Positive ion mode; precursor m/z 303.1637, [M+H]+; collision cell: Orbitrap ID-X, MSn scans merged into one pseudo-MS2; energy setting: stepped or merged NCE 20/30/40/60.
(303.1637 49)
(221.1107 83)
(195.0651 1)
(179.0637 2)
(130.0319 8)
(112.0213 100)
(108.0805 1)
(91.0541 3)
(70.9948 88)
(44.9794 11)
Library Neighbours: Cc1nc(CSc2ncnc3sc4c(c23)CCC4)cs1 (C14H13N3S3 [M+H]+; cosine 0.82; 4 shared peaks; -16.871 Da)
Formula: C16H22N4S
Precursor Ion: C16H23N4S+
Smiles: Cc1cnn(C2CC3CCC(C2)N3Cc2csc(C)n2)c1
